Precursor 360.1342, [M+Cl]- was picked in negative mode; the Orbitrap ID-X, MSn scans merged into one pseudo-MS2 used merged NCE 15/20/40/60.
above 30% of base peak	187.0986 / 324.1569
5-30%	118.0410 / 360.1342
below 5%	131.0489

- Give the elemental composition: C16H19N7O
- Annotation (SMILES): c1c(NC(=O)N2CCN(c3ccc(C#N)cn3)CC2)cnn1CC
